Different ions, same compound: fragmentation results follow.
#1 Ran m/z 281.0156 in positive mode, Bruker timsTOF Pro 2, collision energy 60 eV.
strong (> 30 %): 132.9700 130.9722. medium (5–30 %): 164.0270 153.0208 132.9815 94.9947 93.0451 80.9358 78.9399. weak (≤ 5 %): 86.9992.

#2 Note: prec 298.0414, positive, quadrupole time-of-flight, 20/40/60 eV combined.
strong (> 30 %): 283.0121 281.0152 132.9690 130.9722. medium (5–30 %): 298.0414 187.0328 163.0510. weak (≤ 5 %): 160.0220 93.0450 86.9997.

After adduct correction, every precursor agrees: 297.0349 from 281.0156 as [M+H-NH3]+, 297.0341 from 298.0414 as [M+H]+.
- Suggest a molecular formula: C12H12ClN3O2S
- Fragmentation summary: from the [M+H]+ precursor, 281.0152 C12H10ClN2O2S+; 187.0328 C10H7N2S+; 163.0510 C8H7N2O2+; 130.9722 C5H4ClS+; 93.0450 C5H5N2+
- What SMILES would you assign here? COc1ncc(NCc2ccc(Cl)s2)cc1C(N)=O
